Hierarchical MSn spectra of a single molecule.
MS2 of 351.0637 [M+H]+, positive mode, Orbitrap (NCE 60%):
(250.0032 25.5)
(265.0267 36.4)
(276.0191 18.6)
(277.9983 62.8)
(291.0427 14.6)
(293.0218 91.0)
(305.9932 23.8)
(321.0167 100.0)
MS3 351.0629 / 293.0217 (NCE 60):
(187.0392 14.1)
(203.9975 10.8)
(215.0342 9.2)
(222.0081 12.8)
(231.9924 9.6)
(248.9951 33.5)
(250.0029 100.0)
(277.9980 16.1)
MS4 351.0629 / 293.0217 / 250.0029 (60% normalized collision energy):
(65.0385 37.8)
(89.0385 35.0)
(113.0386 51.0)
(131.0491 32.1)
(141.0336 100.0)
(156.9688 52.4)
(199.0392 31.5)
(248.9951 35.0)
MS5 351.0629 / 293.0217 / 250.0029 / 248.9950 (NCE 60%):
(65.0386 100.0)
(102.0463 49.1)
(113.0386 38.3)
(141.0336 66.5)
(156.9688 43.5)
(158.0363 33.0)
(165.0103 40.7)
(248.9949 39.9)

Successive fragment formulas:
C17H16ClO6+, minus C3H6O gives C14H10ClO5+, minus C2H3O gives C12H7ClO4+, minus H gives C12H6ClO4+
{"formula": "C17H15ClO6", "smiles": "COC1=CC(=O)C=C(C)C12Oc1c(Cl)c(OC)cc(OC)c1C2=O", "name": "Dehydrogriseofulvin"}
